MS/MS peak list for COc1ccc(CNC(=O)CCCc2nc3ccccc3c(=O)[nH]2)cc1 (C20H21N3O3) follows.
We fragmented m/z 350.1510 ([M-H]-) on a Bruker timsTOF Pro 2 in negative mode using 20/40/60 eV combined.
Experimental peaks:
120.0450|10 = C7H6NO-, 159.0564|62 = C9H7N2O-, 171.0562|29 = C10H7N2O-, 213.0668|5 = C12H9N2O2-, 350.1510|100 = C20H20N3O3-
